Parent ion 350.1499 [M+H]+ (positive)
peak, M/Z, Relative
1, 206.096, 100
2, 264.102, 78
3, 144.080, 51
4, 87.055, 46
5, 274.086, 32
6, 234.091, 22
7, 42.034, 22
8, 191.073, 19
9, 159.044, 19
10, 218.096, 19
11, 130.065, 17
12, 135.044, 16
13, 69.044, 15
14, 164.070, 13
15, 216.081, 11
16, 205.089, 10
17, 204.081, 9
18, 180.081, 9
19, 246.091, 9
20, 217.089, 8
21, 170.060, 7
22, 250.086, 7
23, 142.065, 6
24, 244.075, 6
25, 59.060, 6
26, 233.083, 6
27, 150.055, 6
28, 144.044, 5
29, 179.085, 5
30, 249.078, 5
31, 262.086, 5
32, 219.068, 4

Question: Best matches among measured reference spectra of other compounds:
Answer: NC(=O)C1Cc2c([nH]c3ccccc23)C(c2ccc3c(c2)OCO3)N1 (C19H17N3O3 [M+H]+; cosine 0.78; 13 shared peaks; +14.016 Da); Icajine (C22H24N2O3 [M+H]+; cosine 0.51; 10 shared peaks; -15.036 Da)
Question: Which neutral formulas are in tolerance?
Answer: C20H19N3O3 (-0.1 ppm), C16H23F3NO2P (+2.2 ppm), C17H26ClF2NS (-4.7 ppm); 31 CHNOPSFCl formulas within 5 ppm
Question: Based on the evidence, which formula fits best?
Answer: C20H19N3O3
Question: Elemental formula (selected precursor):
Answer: C20H20N3O3+
Question: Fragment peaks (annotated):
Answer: 264.102 C17H14NO2+; 206.096 C15H12N+; 144.080 C10H10N+
Question: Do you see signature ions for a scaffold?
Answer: 130.065 = indolylmethyl (quinolinium)
Question: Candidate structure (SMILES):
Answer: CNC(=O)C1Cc2c([nH]c3ccccc23)C(c2ccc3c(c2)OCO3)N1
Question: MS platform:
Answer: Orbitrap ID-X
Question: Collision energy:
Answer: NCE 60%
